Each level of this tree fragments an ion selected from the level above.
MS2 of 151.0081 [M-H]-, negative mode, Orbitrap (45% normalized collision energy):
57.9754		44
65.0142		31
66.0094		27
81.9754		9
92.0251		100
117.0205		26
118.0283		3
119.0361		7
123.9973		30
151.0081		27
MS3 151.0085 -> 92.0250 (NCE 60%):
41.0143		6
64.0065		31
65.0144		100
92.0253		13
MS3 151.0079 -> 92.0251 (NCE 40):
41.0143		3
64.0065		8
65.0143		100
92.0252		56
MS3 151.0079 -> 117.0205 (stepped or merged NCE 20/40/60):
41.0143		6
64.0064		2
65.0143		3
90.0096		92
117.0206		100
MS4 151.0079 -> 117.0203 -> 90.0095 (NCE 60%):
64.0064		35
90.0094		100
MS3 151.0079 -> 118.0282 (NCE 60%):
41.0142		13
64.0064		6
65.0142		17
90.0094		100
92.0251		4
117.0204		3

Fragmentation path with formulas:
C5H3N4S- -(CHNS)-> C4H2N3-
C5H3N4S- -(CHNS)-> C4H2N3-
C5H3N4S- -(H2S)-> C5HN4- -(CHN)-> C4N3-
C5H3N4S- -(HS)-> C5H2N4-
- Deduce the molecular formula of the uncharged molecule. C5H4N4S
- How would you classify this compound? Imidazopyrimidines / Purines and purine derivatives
- Compound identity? mercaptopurine
- Assigned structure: c12ncnc(S)c1[nH]cn2
